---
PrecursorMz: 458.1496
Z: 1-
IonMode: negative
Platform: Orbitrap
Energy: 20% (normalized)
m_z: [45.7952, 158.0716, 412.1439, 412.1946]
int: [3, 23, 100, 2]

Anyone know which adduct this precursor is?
[M+HCOO]-
Mass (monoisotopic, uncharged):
413.1522
Which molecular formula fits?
C20H23N5O3S
List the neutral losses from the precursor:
CH2O2 (formic acid from the adduct) to 412.1439
Groups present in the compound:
amide, sulfonamide, benzene ring, pyridine, pyrazole
Assigned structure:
Cc1cc(-c2cccnc2)nn1CCNC(=O)c1ccc(S(=O)(=O)N(C)C)cc1
